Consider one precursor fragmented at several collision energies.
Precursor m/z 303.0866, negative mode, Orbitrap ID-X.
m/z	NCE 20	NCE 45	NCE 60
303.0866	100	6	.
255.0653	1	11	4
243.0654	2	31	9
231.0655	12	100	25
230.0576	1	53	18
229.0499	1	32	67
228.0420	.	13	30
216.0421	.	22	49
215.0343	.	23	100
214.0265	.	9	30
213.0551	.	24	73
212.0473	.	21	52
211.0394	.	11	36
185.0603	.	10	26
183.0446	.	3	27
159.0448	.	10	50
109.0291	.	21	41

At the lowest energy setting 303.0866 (C16H15O6-) is the base peak; at the highest, 215.0343 (C12H7O4-) is.
Ion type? [M-H]-
Major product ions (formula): 255.0653 C15H11O4-; 243.0654 C14H11O4-; 231.0655 C13H11O4-; 230.0576 C13H10O4-; 229.0499 C13H9O4-; 228.0420 C13H8O4-; 216.0421 C12H8O4-; 215.0343 C12H7O4-
Write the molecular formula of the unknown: C16H16O6
Name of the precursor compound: (R)-7-(Hydroxymethyl)-7,8-dihydro-6H-dibenzo[b,d]oxocine-3,7,10,11-tetraol
SMILES: c12cc(O)ccc1-c1cc(O)c(O)cc1CC(O)(CO)CO2
Natural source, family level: Fabaceae
